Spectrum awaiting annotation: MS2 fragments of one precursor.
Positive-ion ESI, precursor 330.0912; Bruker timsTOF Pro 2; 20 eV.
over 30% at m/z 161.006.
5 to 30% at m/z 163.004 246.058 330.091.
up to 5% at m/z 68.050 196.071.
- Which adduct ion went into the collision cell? [M+H]+
- Monoisotopic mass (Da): 329.0834
- Which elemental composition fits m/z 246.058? C13H12NO2S+
- Product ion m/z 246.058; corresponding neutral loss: C3H4N2O
- What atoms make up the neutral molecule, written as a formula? C16H15N3O3S
- Unsaturation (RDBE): 11
- Annotation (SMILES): Cc1noc(C2CC(O)CN2C(=O)c2cc3ccccc3s2)n1
